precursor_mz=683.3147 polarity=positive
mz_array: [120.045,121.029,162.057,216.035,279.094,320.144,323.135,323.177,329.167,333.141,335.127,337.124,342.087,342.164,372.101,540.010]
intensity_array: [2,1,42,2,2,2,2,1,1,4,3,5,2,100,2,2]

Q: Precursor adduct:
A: [2M+H]+
Q: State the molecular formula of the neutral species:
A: C19H20FN3O2
Q: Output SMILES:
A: c1ccc(F)c(N2CCN(C(=O)c3ccc(NC(C)=O)cc3)CC2)c1
Q: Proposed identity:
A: N-{4-[4-(2-fluorophenyl)piperazine-1-carbonyl]phenyl}acetamide
Q: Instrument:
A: Bruker timsTOF Pro 2
Q: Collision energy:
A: 20/40/60 eV combined
Q: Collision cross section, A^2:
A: 260.0
